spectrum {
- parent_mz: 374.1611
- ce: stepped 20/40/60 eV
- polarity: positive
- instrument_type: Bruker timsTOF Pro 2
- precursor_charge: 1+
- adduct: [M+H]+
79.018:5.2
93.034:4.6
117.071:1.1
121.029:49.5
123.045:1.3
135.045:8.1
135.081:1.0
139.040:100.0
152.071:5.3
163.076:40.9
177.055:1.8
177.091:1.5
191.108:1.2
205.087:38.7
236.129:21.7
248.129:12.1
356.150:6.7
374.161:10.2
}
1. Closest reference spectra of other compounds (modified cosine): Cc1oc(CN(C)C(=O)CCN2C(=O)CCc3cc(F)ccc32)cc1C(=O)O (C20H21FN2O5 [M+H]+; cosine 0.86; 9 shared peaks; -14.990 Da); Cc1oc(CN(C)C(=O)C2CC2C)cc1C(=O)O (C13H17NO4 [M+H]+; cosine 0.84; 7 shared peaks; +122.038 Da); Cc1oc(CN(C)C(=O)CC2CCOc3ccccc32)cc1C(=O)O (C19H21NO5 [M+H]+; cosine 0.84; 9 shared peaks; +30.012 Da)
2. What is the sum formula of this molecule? C20H23NO6
3. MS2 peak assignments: 236.129 C13H18NO3+; 205.087 C12H13O3+; 163.076 C10H11O2+; 139.040 C7H7O3+; 121.029 C7H5O2+
4. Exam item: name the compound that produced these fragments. 5-{[3-(3,4-dihydro-2H-1,5-benzodioxepin-7-yl)-N-methylpropanamido]methyl}-2-methylfuran-3-carboxylic acid
5. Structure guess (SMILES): Cc1oc(CN(C)C(=O)CCc2ccc3c(c2)OCCCO3)cc1C(=O)O
